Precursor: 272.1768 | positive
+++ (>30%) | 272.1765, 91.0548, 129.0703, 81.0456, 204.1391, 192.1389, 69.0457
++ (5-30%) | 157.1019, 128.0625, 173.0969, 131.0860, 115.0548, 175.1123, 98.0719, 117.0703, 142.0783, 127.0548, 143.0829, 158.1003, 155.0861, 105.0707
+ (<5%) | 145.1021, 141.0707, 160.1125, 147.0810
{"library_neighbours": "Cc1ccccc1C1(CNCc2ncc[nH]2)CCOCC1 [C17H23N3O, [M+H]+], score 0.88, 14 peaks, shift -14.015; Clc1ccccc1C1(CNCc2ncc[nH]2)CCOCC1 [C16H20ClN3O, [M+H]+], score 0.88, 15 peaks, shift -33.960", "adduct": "[M+H]+", "candidate_formulas": "C13H22FN3O2 (-0.3 ppm), C16H21N3O (+3.9 ppm), C13H25N3OS (-8.5 ppm), C9H18FN9 (+9.6 ppm); 9 CHNOPSFCl formulas within 10 ppm", "formula": "C16H21N3O", "smiles": "c1ccc(C2(CNCc3ncc[nH]3)CCOCC2)cc1", "instrument": "Bruker timsTOF Pro 2", "collision_energy": "20/40/60 eV combined", "ccs": "163.8"}
